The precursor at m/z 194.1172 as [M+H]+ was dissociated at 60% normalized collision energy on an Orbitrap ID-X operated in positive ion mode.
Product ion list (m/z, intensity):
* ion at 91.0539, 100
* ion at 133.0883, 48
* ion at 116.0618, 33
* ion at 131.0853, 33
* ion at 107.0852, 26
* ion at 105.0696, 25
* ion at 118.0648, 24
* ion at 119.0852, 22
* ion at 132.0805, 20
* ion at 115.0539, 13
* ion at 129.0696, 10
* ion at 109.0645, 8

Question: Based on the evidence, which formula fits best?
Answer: C11H15NO2
Question: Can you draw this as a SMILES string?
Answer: OC(=O)C(N)Cc1ccc(C)c(C)c1
